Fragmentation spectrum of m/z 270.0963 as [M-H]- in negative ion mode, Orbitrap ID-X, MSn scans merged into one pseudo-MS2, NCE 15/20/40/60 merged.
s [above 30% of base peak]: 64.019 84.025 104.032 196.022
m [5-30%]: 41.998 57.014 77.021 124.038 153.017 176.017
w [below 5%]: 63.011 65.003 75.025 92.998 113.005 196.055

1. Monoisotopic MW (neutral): 271.1031
2. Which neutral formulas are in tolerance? C10H16F3NO4 (+1.6 ppm), C16H17NOS (+1.8 ppm), C13H18FNO2S (-2.4 ppm), C6H15F2N7OS (+3.3 ppm); 10 CHNOPSFCl formulas within 5 ppm
3. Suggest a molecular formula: C10H16F3NO4
4. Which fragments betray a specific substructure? 41.998 = cyanate
5. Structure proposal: CC(C)(C)OC(=O)NC(CCC(F)(F)F)C(=O)O
